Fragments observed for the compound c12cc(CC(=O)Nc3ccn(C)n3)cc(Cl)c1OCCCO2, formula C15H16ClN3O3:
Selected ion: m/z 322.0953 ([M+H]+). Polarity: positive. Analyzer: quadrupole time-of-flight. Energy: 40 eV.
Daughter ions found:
98.072 / 52 <C4H8N3+>; 105.070 / 9 <C8H9+>; 133.066 / 10 <C9H9O+>; 157.005 / 7 <C7H6ClO2+>; 169.006 / 46 <C8H6ClO2+>; 197.037 / 100 <C10H10ClO2+>
Collision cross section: 178.4
